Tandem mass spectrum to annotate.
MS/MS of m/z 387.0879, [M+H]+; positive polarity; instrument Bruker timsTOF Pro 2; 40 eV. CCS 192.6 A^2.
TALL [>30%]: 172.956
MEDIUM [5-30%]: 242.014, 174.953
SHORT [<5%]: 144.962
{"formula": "C17H20Cl2N2O4", "groups": "carboxylic acid; amide; benzene ring; pyrrolidine; aryl chloride", "smiles": "CC(CCC(=O)O)NC(=O)C1CCCN1C(=O)c1cc(Cl)cc(Cl)c1"}
